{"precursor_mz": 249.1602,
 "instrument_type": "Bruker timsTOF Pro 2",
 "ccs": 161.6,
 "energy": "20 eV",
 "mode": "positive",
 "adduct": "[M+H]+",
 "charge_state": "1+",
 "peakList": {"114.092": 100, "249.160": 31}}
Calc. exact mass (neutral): 248.1525
Candidate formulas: C7H20N8S (-1.0 ppm), C14H20N2O2 (+1.8 ppm), C11H21FN2O3 (-2.8 ppm), C9H21ClN6 (+5.2 ppm), C7H17FN8O (+8.0 ppm); 7 CHNOPSFCl formulas within 10 ppm
Formula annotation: C14H20N2O2
SMILES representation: c1ccc(NC(=O)CCN2CCC(O)CC2)cc1
